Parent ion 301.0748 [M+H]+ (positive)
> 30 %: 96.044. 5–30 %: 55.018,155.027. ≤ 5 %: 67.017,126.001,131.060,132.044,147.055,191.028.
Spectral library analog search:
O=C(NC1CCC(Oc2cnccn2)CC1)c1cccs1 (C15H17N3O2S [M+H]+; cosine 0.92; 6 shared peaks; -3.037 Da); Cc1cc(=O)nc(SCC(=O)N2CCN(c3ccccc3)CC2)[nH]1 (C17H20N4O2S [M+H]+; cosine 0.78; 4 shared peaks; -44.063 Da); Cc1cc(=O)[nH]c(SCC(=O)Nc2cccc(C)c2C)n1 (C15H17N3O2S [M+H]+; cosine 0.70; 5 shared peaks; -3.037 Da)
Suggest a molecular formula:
C14H12N4O2S
Label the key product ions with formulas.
155.027 C6H7N2OS+
Structure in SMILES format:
Cc1cc(=O)nc(SCC(=O)Nc2ccccc2C#N)[nH]1
Instrument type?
Orbitrap ID-X
Collision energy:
NCE 60%
